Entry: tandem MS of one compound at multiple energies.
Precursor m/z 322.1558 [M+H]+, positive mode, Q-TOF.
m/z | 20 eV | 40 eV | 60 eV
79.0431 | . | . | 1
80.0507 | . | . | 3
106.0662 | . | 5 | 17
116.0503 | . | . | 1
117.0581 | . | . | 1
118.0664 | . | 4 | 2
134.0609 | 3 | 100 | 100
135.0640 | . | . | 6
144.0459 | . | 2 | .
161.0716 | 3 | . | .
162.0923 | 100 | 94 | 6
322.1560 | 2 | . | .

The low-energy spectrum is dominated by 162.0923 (C10H12NO+), the high-energy spectrum by 134.0609 (C8H8NO+).
Fragments	162.0923 C10H12NO+; 134.0609 C8H8NO+; 106.0662 C7H8N+
Formula	C19H19N3O2
Smiles	O=C(NC1CCCOC1c1ccncc1)c1cc2ccccn2c1
Name	N-[(2R,3S)-2-(pyridin-4-yl)oxan-3-yl]indolizine-2-carboxamide
